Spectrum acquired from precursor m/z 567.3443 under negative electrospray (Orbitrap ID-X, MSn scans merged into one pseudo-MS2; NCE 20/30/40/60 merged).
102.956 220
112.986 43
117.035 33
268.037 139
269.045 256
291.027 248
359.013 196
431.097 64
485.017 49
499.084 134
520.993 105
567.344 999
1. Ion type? [M+Cl]-
2. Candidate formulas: C36H52OS (+1.9 ppm), C32H52O6 (-2.8 ppm), C25H52N6O4S (-4.1 ppm), C31H52F4S (+4.3 ppm); 40 CHNOPSFCl formulas within 5 ppm
3. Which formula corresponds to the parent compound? C32H52O6
4. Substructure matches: ester; ketone; alcohol; steroid-type tetracycle
5. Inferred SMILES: C1CC(C(C)CC(O)C(OC(C)=O)C(C)(C)O)=C2CC(O)C3C4(C)CCC(=O)C(C)(C)C4CCC3(C)C12C
6. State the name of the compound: alisol A 24-acetate
7. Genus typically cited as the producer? Alisma
